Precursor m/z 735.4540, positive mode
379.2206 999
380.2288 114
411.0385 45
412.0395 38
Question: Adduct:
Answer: [2M+Na]+
Question: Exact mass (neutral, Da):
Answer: 356.2325
Question: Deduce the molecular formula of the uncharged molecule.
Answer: C19H28N6O
Question: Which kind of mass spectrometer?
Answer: Bruker timsTOF Pro 2
Question: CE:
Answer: 60 eV
Question: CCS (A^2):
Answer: 275.1
